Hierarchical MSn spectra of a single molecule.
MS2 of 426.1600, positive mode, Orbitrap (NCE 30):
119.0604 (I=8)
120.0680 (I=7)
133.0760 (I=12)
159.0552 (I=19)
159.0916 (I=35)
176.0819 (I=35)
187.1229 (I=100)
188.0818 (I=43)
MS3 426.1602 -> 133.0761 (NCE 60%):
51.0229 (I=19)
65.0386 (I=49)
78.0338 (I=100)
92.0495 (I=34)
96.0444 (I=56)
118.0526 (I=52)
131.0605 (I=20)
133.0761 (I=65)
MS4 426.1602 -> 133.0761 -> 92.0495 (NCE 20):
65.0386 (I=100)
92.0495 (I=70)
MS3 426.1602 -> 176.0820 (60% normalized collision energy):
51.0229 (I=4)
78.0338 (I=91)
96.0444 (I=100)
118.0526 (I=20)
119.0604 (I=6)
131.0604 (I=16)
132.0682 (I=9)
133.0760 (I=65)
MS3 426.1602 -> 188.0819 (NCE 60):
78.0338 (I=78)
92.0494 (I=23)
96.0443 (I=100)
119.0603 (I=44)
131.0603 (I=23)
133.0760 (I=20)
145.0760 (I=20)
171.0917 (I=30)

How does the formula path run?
C21H24N5O3S+ -(C13H15N3O3S)-> C8H9N2+ -(C2H3N)-> C6H6N+
C21H24N5O3S+ -(C12H14N2O2S)-> C9H10N3O+
C21H24N5O3S+ -(C11H14N2O2S)-> C10H10N3O+
Adduct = [M+H]+
Formula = C21H23N5O3S
Smiles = Cc1nc2ccccn2c1C(=O)N1CCC(N2c3ccccc3N(C)S2(=O)=O)CC1
